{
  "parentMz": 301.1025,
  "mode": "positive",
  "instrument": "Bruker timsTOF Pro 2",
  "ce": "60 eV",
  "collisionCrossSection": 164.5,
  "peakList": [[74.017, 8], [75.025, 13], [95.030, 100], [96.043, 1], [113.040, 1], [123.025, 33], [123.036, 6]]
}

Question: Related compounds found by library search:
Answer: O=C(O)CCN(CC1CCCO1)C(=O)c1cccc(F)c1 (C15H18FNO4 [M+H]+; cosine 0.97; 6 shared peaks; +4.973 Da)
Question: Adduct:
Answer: [M+H]+
Question: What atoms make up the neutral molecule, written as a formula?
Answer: C13H17FN2O3S
Question: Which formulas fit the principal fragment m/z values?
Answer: 123.025 C7H4FO+; 95.030 C6H4F+
Question: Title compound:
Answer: N-ethyl-1-(4-fluorobenzoyl)pyrrolidine-3-sulfonamide
Question: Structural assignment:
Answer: CCNS(=O)(=O)C1CCN(C(=O)c2ccc(F)cc2)C1
